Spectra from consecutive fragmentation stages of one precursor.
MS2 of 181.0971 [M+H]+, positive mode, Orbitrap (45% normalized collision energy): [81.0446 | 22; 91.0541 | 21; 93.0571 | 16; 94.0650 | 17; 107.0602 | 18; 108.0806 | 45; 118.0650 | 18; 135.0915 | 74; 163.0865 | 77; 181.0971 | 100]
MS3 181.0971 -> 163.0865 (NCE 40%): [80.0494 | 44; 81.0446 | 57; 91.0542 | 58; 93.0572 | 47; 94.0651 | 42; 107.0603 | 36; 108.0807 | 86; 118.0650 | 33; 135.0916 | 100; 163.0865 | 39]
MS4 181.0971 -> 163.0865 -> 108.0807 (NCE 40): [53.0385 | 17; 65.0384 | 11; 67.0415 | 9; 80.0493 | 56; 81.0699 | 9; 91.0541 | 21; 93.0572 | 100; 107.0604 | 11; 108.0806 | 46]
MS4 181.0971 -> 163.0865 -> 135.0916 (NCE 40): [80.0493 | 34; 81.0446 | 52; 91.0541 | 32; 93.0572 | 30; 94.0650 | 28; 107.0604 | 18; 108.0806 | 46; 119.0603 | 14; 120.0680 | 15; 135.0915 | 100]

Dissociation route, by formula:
C9H13N2O2+ -(H2O)-> C9H11N2O+ -(C2HNO)-> C7H10N+
C9H13N2O2+ -(H2O)-> C9H11N2O+ -(CO)-> C8H11N2+
Q: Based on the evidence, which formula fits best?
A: C9H12N2O2
Q: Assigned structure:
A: O=C(O)c1n[nH]c2c1CCCCC2
